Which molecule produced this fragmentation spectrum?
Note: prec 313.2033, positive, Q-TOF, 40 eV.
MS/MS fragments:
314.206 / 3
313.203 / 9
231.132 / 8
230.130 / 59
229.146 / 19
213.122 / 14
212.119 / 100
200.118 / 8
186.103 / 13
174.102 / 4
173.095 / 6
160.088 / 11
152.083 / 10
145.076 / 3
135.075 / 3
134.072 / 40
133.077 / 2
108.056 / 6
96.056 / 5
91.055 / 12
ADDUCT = [M+H]+
FORMULA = C18H24N4O
SMILES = CC(C)CC(=O)NC1CCc2nnc(Cc3ccccc3)n2C1
